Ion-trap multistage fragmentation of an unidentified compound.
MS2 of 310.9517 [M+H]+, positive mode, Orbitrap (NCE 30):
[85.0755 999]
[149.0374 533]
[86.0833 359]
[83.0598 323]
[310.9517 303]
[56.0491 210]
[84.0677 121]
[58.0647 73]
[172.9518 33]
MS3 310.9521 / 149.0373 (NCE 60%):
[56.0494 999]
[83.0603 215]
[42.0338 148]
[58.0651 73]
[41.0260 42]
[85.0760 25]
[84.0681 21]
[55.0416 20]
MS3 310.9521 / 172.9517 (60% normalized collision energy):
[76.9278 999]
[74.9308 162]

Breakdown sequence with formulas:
C8H12BrN2O2S2+, minus C4H3BrS gives C4H9N2O2S+
{"formula": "C8H11BrN2O2S2", "smiles": "O=S(=O)(c1ccc(Br)s1)N1CCNCC1"}
